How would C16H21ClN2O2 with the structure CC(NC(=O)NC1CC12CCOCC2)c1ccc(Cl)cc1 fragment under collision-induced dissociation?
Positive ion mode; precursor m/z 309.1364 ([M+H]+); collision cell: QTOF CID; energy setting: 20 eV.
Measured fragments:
128.1078, 100 C7H14NO+; 111.0811, 50 C7H11O+; 139.0320, 16 C8H8Cl+; 309.1377, 14 C16H22ClN2O2+; 171.1135, 4 C8H15N2O2+; 110.0972, 4 C7H12N+; 93.0707, 3 C7H9+; 211.0640, 2 C10H12ClN2O+; 81.0706, 2 C6H9+
Ion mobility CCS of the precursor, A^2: 170.9
